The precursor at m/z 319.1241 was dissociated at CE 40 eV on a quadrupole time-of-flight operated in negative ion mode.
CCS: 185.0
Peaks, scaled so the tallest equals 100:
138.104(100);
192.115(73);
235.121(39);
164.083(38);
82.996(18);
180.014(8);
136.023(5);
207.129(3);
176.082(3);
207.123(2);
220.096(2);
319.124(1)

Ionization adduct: [M-H]-. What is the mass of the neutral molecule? 320.1307. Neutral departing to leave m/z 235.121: C4H4S. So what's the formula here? C15H20N4O2S. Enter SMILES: CC(NC(=O)c1cccs1)C(=O)Nc1cc(C(C)(C)C)n[nH]1.
